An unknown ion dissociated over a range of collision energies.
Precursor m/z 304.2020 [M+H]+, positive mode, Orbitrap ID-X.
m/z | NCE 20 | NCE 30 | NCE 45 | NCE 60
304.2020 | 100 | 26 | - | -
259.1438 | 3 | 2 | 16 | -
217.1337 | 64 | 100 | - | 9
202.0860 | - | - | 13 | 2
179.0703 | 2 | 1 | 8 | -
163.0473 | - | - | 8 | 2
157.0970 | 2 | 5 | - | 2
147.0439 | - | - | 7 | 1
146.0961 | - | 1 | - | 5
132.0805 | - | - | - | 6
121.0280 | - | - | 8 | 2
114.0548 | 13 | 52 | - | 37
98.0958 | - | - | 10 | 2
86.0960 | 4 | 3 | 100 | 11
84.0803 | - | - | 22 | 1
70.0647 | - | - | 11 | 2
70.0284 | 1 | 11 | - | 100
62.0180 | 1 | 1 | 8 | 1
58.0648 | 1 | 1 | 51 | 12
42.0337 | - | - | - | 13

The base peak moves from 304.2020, C17H26N3O2+, at the lowest energy to 70.0284, C3H4NO+, at the highest.
Q: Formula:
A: C17H25N3O2
Q: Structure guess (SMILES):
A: Cc1ccc(N2CCN(C(=O)N3CCOCC3)CC2)c(C)c1
